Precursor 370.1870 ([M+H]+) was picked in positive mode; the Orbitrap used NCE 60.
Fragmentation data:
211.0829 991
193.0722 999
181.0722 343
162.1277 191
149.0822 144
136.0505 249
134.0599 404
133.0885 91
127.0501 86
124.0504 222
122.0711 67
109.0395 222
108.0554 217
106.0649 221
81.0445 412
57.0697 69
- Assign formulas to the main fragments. 193.0722 C8H9N4O2+; 181.0722 C7H9N4O2+; 162.1277 C11H16N+; 149.0822 C7H9N4+; 134.0599 C8H8NO+; 133.0885 C9H11N+; 106.0649 C7H8N+; 57.0697 C4H9+
- Propose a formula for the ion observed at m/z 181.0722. C7H9N4O2+
- Assign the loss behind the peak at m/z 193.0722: C11H15NO
- Which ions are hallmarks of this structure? 57.0697 = butyl cation
- From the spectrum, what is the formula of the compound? C19H23N5O3
- What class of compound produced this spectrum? Imidazopyrimidines / Purines and purine derivatives
- Candidate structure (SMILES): CCC(C)c1ccc(NC(=O)Cn2cnc3c2c(=O)n(C)c(=O)n3C)cc1
